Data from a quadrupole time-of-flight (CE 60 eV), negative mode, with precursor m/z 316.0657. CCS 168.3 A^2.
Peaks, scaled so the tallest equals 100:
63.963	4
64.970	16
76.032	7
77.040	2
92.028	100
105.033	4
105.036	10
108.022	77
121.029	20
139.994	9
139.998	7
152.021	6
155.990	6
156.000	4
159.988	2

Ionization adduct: [M-H]-
How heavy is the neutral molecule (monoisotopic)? 317.0733
Molecular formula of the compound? C13H16FNO5S
Precursor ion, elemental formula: C13H15FNO5S-
Substructure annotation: carboxylic acid; sulfonamide; benzene ring; pyrrolidine
Please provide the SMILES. CCOc1ccc(S(=O)(=O)N2CCC(F)C2)cc1C(=O)O
